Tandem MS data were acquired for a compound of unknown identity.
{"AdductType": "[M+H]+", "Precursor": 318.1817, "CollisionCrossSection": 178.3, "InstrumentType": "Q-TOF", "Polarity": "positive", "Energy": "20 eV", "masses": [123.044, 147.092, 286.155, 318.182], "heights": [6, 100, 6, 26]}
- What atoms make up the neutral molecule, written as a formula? C17H23N3O3
- Give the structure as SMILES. CCc1occc1C(=O)N1CC(OC)CC1c1nc(C)c(C)[nH]1
